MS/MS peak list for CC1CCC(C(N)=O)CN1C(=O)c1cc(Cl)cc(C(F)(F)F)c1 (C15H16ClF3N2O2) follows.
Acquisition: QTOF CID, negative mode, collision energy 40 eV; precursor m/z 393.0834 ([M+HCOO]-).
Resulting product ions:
# MAJOR [above 30% of base peak]
98.061 [C5H8NO-] / 178.988 [C7H3ClF3-] / 221.993 [C8H4ClF3NO-] / 226.049 [C11H7F3NO-]
# MODERATE [5-30%]
178.981 / 291.096 [C15H13F2N2O2-] / 307.066 [C15H13ClFN2O2-] / 347.078 [C15H15ClF3N2O2-]
